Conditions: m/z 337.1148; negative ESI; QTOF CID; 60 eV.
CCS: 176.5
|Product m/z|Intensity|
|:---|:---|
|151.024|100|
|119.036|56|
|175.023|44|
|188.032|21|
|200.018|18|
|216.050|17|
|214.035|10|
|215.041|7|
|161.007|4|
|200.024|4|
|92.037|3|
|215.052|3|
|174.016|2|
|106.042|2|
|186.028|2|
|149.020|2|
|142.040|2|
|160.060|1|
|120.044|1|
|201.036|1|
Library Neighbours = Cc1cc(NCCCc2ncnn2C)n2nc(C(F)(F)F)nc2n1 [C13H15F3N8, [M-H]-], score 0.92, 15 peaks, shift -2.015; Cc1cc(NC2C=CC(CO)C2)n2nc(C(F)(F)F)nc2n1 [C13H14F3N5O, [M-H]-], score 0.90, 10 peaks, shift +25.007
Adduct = [M-H]-
Formula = C13H13F3N8
Fragments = 216.050 C7H5F3N5-, 214.035 C7H3F3N5-, 200.018 C6HF3N5-
Smiles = Cc1cc(NC2CCc3ncnn3C2)n2nc(C(F)(F)F)nc2n1
